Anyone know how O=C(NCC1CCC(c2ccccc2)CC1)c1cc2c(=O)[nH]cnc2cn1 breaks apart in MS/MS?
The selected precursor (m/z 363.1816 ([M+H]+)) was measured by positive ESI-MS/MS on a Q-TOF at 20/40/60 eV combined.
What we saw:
HIGH, above 30% of base peak: [146.036 [C7H4N3O+],363.183 [C21H23N4O2+]]
MID, 5-30%: [91.055 [C7H7+],164.046,173.047 [C8H5N4O+],174.031 [C8H4N3O2+],191.057 [C8H7N4O2+]]
LOW, below 5%: [95.086 [C7H11+],105.070 [C8H9+],117.071 [C9H9+],118.041 [C6H4N3+],131.086 [C10H11+]]
Collision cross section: 201.5
